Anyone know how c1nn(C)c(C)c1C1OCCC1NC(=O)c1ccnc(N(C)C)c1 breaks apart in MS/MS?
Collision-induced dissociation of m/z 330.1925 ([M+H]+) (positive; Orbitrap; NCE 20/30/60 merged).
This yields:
- High, over 30%: 94.065 [C6H8N+] 149.071 [C8H9N2O+] 234.124 [C12H16N3O2+]
- Mid, 5 to 30%: 121.076 [C7H9N2+] 330.193 [C17H24N5O2+] 164.118 [C9H14N3+] 216.113 [C12H14N3O+] 122.083 [C7H10N2+] 312.182 [C17H22N5O+] 80.049 [C5H6N+] 165.102 [C9H13N2O+] 109.076 [C6H9N2+]
- Low, up to 5%: 295.156 [C17H19N4O+] 97.076 [C5H9N2+] 137.071 [C7H9N2O+] 147.092 [C9H11N2+]
